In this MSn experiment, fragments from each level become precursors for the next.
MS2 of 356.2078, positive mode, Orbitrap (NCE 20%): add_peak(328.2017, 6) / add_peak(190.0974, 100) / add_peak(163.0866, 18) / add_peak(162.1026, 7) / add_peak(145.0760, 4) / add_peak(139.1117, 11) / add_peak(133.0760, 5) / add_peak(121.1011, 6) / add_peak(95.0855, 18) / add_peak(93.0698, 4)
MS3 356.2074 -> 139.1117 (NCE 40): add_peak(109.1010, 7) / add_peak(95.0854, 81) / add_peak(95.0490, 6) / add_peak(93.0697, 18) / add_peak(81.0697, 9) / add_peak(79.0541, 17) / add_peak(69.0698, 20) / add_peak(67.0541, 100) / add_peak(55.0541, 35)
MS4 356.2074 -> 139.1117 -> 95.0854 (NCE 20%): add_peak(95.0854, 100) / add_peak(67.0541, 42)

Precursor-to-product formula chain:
C19H26N5O2+ -(C10H11N5O)-> C9H15O+ -(C2H4O)-> C7H11+
Q: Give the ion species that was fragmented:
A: [M+H]+
Q: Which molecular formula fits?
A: C19H25N5O2
Q: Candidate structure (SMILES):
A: Cc1ccc(-c2nnn(CC(=O)NC3CCCC34CCOCC4)n2)cc1
